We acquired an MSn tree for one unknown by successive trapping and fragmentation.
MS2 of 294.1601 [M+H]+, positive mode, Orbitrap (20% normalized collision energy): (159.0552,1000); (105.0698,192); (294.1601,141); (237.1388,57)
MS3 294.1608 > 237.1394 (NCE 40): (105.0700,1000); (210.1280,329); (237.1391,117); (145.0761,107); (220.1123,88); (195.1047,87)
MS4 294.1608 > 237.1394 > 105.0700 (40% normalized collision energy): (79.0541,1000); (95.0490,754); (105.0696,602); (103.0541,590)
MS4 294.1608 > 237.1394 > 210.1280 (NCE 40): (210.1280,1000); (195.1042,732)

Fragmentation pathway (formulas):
C18H20N3O+ -(C2H3NO)-> C16H17N2+ -(C8H8N2)-> C8H9+
C18H20N3O+ -(C2H3NO)-> C16H17N2+ -(CHN)-> C15H16N+
Q: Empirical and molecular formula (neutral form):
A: C18H19N3O
Q: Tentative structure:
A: Cc1cccc(CN(C)C(=O)c2cnn3ccc(C)cc23)c1
